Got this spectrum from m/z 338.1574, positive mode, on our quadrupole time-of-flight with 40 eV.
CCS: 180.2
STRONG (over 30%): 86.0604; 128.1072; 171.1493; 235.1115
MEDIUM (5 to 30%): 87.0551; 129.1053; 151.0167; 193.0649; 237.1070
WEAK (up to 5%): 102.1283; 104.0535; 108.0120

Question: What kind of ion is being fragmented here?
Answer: [M+H]+
Question: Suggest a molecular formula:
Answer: C13H27N3O3S2
Question: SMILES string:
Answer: CCCN(CCC)C(=O)NCCS(=O)(=O)N1CCSCC1
